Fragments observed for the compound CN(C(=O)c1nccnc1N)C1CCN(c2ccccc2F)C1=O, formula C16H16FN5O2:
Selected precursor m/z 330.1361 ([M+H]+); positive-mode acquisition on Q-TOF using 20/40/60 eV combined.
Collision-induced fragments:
Intense (> 30 %) at m/z 330.136 [C16H17FN5O2+] / 179.093 [C8H11N4O+] / 124.056 [C7H7FN+] / 122.035 / 94.040 [C4H4N3+].
Moderate (5–30 %) at m/z 209.108 [C11H14FN2O+] / 207.093 [C11H12FN2O+] / 150.071 [C9H9FN+] / 77.039 [C6H5+] / 67.030.
Faint (≤ 5 %) at m/z 162.066 [C8H8N3O+] / 96.056 [C4H6N3+].
Ion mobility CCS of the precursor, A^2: 173.2
